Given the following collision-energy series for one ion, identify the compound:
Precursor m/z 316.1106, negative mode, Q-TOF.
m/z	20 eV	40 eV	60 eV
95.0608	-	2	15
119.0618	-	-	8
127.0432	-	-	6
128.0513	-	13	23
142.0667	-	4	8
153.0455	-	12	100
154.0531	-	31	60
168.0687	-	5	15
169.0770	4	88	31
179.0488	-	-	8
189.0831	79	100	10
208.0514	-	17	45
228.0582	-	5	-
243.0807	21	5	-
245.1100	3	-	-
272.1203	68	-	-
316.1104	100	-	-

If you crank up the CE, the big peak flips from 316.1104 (C16H15FN3O3-) to 153.0455 (C10H5N2-).
Precursor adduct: [M-H]-. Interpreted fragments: 272.1203 C15H15FN3O-, 189.0831 C11H10FN2-, 169.0770 C11H9N2-, 153.0455 C10H5N2-, 95.0608 C5H7N2-. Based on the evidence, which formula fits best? C16H16FN3O3. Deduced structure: Cc1cc(C)n(-c2ccc(C(=O)NC3(C(=O)O)CC3)cc2F)n1.
